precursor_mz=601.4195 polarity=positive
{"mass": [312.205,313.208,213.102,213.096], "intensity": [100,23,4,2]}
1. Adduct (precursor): [2M+Na]+
2. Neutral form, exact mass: 289.2154
3. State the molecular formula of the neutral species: C17H27N3O
4. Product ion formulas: 312.205 C17H27N3NaO+; 213.102 C13H13N2O+
5. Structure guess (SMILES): CCC1(C)CN(C(=O)NC(c2ncccc2C)C(C)C)C1
6. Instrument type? Bruker timsTOF Pro 2
7. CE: stepped 20/40/60 eV
8. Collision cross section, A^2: 258.8
